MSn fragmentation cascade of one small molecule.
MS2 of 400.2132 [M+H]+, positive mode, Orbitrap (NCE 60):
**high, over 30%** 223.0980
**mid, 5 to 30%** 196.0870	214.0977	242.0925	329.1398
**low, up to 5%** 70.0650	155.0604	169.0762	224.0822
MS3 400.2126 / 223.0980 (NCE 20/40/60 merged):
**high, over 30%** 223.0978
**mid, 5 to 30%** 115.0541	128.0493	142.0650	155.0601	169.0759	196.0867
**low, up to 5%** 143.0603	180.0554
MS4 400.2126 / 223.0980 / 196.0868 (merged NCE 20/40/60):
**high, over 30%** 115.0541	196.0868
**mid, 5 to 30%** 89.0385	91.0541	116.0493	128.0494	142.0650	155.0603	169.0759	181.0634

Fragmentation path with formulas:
C24H26N5O+, minus C11H15NO gives C13H11N4+, minus CHN gives C12H10N3+
Q: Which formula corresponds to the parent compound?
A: C24H25N5O
Q: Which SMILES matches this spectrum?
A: c1cc(-n2ncc3c(=O)n(-c4ccc(CN5CCCC5)cc4)c(C)nc32)ccc1C
